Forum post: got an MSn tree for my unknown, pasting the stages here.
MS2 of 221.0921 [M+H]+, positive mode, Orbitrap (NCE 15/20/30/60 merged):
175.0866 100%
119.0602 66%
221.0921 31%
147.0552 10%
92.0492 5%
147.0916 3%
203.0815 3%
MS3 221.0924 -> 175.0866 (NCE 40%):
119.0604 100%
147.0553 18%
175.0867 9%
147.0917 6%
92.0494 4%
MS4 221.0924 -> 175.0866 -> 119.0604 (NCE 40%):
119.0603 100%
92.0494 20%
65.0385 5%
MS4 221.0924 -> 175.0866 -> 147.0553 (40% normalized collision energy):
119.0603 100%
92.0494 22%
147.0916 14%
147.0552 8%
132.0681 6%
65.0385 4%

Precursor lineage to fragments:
C11H13N2O3+ -(CH2O2)-> C10H11N2O+ -(C3H4O)-> C7H7N2+
C11H13N2O3+ -(CH2O2)-> C10H11N2O+ -(C2H4)-> C8H7N2O+
formula: C11H12N2O3
smiles: CCn1c(=O)n(CC(=O)O)c2ccccc21
